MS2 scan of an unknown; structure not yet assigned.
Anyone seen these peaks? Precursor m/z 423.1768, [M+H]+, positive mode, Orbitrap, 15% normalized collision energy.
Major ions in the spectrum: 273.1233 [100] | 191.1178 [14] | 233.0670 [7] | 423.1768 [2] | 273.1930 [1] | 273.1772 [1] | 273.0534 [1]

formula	C21H22N6O4
smiles	Cc1ccc(N2CCN(C(=O)CCC(=O)Nc3ccc4[nH]c(=O)[nH]c4n3)CC2=O)cc1
